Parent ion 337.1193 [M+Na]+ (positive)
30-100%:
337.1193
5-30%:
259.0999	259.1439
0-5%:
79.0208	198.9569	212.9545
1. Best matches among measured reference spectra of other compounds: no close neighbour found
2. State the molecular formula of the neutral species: C14H22N2O4S
3. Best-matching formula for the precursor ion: C14H22N2NaO4S+
4. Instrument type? Orbitrap ID-X
5. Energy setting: NCE 20
